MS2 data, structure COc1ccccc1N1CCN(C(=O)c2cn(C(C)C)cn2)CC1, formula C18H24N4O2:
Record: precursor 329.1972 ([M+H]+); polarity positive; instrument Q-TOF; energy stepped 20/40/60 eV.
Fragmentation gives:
```
m=95.024;h=100
m=180.114;h=96
m=329.198;h=91
m=137.071;h=55
m=206.129;h=21
m=286.156;h=16
m=138.068;h=16
m=94.040;h=7
m=164.083;h=7
m=120.045;h=3
m=68.014;h=3
m=311.188;h=3
```
Ion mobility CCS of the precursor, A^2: 185.8
